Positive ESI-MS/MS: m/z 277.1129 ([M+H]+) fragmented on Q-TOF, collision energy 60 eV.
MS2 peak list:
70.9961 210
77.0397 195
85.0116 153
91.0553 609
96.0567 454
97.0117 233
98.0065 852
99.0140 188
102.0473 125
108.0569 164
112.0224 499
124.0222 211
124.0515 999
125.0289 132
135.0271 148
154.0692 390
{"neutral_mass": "276.1045", "precursor_ion": "C13H17N4OS+", "fragments": "124.0515 C5H6N3O+; 112.0224 C5H6NS+; 98.0065 C4H4NS+", "formula": "C13H16N4OS", "rdbe": "8", "groups": "amide, pyrazole, thiazole", "smiles": "Cn1ccc(NC(=O)c2scnc2C2CCCC2)n1"}
